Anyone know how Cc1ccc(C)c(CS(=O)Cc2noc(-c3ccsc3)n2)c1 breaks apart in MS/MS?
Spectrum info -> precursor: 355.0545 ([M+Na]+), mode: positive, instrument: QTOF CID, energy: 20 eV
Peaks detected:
190.043:25[C9H11NaOS+] 234.961:5[C7H4N2NaO2S2+] 235.969:100[C7H5N2NaO2S2+] 237.964:12 355.055:84[C16H16N2NaO2S2+]
Collision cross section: 177.4
